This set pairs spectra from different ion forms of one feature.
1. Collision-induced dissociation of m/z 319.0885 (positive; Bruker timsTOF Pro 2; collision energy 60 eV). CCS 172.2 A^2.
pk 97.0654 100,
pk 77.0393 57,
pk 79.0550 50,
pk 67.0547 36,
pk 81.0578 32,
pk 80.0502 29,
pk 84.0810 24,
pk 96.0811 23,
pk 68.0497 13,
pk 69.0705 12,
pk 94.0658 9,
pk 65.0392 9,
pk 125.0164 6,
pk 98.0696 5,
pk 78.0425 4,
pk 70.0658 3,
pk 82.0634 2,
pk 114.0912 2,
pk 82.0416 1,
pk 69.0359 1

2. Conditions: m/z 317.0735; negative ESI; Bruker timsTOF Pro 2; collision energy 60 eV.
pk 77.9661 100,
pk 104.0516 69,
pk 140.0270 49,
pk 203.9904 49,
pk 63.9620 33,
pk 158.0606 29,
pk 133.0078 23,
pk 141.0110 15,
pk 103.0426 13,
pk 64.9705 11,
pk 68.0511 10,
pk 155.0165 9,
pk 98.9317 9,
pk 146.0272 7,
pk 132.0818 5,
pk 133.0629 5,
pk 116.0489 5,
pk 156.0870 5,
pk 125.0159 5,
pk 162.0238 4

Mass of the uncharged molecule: 318.0812 from 319.0885 as [M+H]+; 318.0808 from 317.0735 as [M-H]-.
{"formula": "C13H19ClN2O3S", "fragments": "from the [M-H]- precursor, 133.0078 C3H5N2O2S-; 77.9661 NO2S-; 68.0511 C4H6N-; 64.9705 HO2S-; 63.9620 O2S-", "smiles": "Cc1ccc(Cl)c(S(=O)(=O)NC2(CN)CCOCC2)c1"}
